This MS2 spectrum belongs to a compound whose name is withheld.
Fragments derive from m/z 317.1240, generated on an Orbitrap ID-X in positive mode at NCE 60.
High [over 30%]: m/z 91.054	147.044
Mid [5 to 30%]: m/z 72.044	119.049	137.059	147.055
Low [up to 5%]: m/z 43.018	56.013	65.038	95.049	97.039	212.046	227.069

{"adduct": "[M+H]+", "precursor_ion": "C15H17N4O4+", "formula": "C15H16N4O4", "groups": "amide, ketone, methoxy, benzene ring", "smiles": "COc1nc(CNC(=O)c2ccc(C(C)=O)cc2)nc(OC)n1"}
